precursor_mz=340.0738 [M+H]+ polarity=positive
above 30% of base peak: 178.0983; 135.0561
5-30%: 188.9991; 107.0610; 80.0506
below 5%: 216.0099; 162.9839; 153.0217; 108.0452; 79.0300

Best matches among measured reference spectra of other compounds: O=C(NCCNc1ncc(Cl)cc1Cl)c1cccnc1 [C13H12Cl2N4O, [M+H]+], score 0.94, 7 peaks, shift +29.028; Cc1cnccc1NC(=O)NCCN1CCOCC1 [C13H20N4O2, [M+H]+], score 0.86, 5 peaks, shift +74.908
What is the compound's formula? C14H15Cl2N5O
Annotated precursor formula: C14H16Cl2N5O+
Structural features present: amide, pyridine, pyrimidine, aryl chloride
Enter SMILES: CCc1ncncc1C(=O)NCCNc1ncc(Cl)cc1Cl
Which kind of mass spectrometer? Bruker timsTOF Pro 2
Which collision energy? 40 eV
CCS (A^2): 179.0
